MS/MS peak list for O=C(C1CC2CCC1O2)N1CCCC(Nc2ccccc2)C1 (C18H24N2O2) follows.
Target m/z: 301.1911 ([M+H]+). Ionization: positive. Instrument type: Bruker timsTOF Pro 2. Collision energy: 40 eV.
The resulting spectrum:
77.040 26
79.055 100
81.034 60
84.082 999
97.066 69
125.061 33
208.134 55
CCS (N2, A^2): 171.7
